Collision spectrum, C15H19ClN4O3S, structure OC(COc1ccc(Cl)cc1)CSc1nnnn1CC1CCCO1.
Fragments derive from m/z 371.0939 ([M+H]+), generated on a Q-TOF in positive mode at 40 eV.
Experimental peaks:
BIG PEAKS (30-100%) | 103.055 [C8H7+] / 132.057 / 139.031 [C8H8Cl+] / 167.026 [C9H8ClO+]
MID-SIZE PEAKS (5-30%) | 73.012 [C3H5S+] / 77.039 [C6H5+] / 83.050 [C5H7O+] / 85.065 [C5H9O+] / 111.000 [C6H4Cl+] / 125.016 [C7H6Cl+] / 131.049 [C9H7O+] / 141.011 [C7H6ClO+] / 149.016 [C9H6Cl+] / 155.026 [C8H8ClO+] / 170.967
Ion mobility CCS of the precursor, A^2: 187.6
